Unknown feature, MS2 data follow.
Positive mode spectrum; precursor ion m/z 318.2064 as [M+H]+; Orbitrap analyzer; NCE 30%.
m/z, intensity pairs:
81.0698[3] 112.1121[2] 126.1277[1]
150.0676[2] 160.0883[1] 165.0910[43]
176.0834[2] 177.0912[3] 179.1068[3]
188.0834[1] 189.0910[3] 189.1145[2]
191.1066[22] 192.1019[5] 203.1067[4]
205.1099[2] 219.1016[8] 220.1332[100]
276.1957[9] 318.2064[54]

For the [M+H]+ case the neutral comes to 318.2064 - 1.0073 = 317.1991 Da.
Candidate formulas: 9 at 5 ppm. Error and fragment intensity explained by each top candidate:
C19H27NO3 +0.1 ppm, 100%
C9H25F2N7O3 +1.4 ppm, 28%
C14H28ClN5O +2.8 ppm, 60%
C13H28N5O2P +3.3 ppm, 32%
C12H24FN7O2 +5.0 ppm, 80%
Peak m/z 219.1016 is consistent with C13H15O3+, a subformula of C19H27NO3 but not of C12H24FN7O2.
Best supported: C19H27NO3, mass error +0.1 ppm, RDBE 7.
Reading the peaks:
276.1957 C17H26NO2+, loss of C2H2O
220.1332 C13H18NO2+, loss of C6H10O
219.1016 C13H15O3+, loss of C6H13N
203.1067 C13H15O2+, loss of C6H13NO
192.1019 C11H14NO2+, loss of C8H14O
191.1066 C12H15O2+, loss of C7H13NO
165.0910 C10H13O2+, loss of C9H15NO
Structural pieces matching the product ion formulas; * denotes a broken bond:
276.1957 *C(CC(C)C)CN1CCc2cc(OC)c(OC)cc2C1*
220.1332 *CC1c2cc(OC)c(OC)cc2CCN1C*
192.1019 *C1c2cc(OC)c(OC)cc2CCN1*
165.0910 *CCc1cc(OC)c(OC)cc1*
Class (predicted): Tetrahydroisoquinolines
Taken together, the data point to Tetrabenazine (C19H27NO3; COc1cc2c(cc1OC)C1CC(=O)C(CC(C)C)CN1CC2).
